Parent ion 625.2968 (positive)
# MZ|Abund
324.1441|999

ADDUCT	[2M+Na]+
NEUTRAL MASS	301.1539
FORMULA	C15H19N5O2
FRAGMENTS	324.1441 C15H19N5NaO2+
INSTRUMENT	Bruker timsTOF Pro 2
COLLISION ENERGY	stepped 20/40/60 eV
CCS	245.0
